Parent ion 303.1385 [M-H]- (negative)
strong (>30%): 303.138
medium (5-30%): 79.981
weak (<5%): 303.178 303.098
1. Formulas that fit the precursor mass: C13H24N2O4S (+0.3 ppm), C12H22FN4O2P (-2.2 ppm), C10H22F2N2O6 (+3.9 ppm); 14 CHNOPSFCl formulas within 5 ppm
2. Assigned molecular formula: C13H24N2O4S
3. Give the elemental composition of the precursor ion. C13H23N2O4S-
4. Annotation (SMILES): COCC1(C(=O)N2CC(C)C(CS(N)(=O)=O)C2)CCC1
5. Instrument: Orbitrap ID-X
6. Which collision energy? NCE 20
